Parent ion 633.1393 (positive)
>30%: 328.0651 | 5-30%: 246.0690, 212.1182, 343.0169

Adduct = [2M+Na]+
Formula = C12H19NO4S2
Fragments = 328.0651 C12H19NNaO4S2+
Groups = carboxylic acid; sulfonamide; thiophene
Smiles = CC(C)(C)CC(CC(=O)O)NS(=O)(=O)c1ccsc1
Instrument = Bruker timsTOF Pro 2
Collision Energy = 40 eV
Ccs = 235.2
